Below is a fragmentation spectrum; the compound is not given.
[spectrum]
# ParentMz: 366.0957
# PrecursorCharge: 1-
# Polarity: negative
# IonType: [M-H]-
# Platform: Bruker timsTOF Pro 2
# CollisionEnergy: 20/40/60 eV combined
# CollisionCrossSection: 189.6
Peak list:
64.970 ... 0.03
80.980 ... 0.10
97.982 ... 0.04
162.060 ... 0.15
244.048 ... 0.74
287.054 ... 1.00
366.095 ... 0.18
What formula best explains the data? C16H21N3O3S2. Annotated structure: c1(S(=O)(=O)N2CCC(C)CC2)ccc(C(=O)NCc2ccc[nH]2)s1.
